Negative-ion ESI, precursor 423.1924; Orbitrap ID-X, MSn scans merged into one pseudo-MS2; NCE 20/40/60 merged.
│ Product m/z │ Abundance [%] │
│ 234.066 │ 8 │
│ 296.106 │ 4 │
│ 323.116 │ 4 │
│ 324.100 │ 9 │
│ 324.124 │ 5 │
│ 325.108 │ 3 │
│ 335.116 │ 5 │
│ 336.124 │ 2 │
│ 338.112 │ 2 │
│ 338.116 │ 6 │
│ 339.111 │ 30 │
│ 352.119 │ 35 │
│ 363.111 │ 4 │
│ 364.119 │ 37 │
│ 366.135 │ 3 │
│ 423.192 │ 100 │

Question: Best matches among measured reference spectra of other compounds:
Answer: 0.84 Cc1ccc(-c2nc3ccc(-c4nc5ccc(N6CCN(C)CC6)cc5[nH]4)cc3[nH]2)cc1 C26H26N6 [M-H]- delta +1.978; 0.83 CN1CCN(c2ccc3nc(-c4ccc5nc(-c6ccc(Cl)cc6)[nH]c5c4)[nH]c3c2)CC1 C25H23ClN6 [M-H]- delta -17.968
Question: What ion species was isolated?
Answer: [M-H]-
Question: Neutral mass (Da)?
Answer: 424.2012
Question: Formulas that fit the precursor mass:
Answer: C16H29F5N2O5 (0.0 ppm), C17H25FN8O4 (+3.3 ppm), C25H24N6O (-3.5 ppm); 64 CHNOPSFCl formulas within 5 ppm
Question: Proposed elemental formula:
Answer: C25H24N6O
Question: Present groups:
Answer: phenol; tertiary amine; aniline nitrogen; benzene ring; piperazine; imidazole
Question: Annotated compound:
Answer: meta-Hoechst
Question: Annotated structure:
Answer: CN1CCN(c2ccc3nc(-c4ccc5nc(-c6cccc(O)c6)[nH]c5c4)[nH]c3c2)CC1
